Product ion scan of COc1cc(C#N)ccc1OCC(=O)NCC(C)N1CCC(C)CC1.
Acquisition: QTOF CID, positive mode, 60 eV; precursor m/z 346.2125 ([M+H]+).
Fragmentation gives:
70.0656 | 17; 71.0732 | 12; 84.0447 | 25; 84.0809 | 4; 98.0608 | 28; 99.0686 | 68; 100.1130 | 13; 126.1285 | 34; 140.1444 | 5; 146.0247 | 46; 147.0322 | 100; 162.0557 | 8
